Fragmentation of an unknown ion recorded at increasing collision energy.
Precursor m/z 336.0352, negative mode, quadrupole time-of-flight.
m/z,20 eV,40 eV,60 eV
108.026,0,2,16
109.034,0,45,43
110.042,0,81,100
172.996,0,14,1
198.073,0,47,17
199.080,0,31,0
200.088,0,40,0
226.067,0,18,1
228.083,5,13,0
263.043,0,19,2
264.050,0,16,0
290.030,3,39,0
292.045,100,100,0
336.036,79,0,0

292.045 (C14H11FNO3S-) is most intense at low collision energy but is overtaken by 110.042 (C6H5FN-) at high collision energy.
Adduct: [M-H]-
Fragments: 292.045 C14H11FNO3S-, 290.030 C14H9FNO3S-, 264.050 C13H11FNO2S-, 263.043 C13H10FNO2S-, 172.996 C6H4FNO2S-, 110.042 C6H5FN-, 108.026 C6H3FN-
Formula: C15H12FNO5S
Smiles: O=C(O)c1cc(F)ccc1NS(=O)(=O)c1ccc2c(c1)COC2
Name: 2-(1,3-dihydro-2-benzofuran-5-sulfonamido)-5-fluorobenzoic acid
